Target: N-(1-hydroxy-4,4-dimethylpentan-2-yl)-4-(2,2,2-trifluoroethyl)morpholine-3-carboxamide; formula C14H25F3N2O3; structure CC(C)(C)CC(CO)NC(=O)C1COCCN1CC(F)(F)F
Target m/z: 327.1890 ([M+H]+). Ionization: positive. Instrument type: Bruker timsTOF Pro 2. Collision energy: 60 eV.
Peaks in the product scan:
{80.0501, 4}, {83.0109, 7} <C2H2F3+>, {85.0521, 4} <C4H7NO+>, {92.0309, 50} <C3H4F2N+>, {110.0219, 42} <C3H3F3N+>, {112.0373, 97} <C3H5F3N+>, {124.0376, 6} <C4H5F3N+>, {130.0460, 2} <C6H6F2N+>, {138.0532, 64} <C5H7F3N+>, {140.0688, 85} <C5H9F3N+>, {150.0530, 19} <C6H7F3N+>, {168.0636, 100} <C6H9F3NO+>
